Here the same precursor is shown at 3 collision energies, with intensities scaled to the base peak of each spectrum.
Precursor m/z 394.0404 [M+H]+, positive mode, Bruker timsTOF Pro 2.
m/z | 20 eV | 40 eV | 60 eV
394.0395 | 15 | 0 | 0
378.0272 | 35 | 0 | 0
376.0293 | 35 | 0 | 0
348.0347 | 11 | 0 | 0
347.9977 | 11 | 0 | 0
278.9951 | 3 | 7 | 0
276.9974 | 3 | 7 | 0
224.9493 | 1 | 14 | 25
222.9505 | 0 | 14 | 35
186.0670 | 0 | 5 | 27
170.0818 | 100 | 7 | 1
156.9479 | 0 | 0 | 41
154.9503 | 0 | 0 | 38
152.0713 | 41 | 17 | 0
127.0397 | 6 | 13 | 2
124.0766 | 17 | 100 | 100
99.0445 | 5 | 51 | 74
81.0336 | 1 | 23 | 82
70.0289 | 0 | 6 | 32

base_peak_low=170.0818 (C8H12NO3+); base_peak_high=124.0766 (C7H10NO+)
{"fragments": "376.0293 C16H15BrN3O3+, 348.0347 C15H15BrN3O2+, 347.9977 C14H11BrN3O3+, 222.9505 C8H4BrN2O+, 186.0670 C10H8N3O+, 170.0818 C8H12NO3+, 154.9503 C6H4Br+, 152.0713 C8H10NO2+", "formula": "C16H16BrN3O4", "smiles": "CC(NC(=O)C1(C(=O)O)CCC1)c1nc(-c2ccc(Br)cc2)no1", "name": "1-({1-[3-(4-bromophenyl)-1,2,4-oxadiazol-5-yl]ethyl}carbamoyl)cyclobutane-1-carboxylic acid"}
